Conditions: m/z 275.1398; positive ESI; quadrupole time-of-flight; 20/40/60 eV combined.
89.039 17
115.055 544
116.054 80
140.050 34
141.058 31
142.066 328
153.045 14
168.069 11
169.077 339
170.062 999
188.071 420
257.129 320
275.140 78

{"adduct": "[M+H]+", "neutral_mass": "274.1317", "formula": "C15H18N2O3", "fragments": "257.129 C15H17N2O2+; 170.062 C11H8NO+; 169.077 C11H9N2+; 142.066 C10H8N+; 140.050 C10H6N+", "rdbe": "8", "smiles": "c1(C)ccc2cccc(C(=O)NC(C)(CO)CO)c2n1", "name": "N-(1,3-dihydroxy-2-methylpropan-2-yl)-2-methylquinoline-8-carboxamide"}
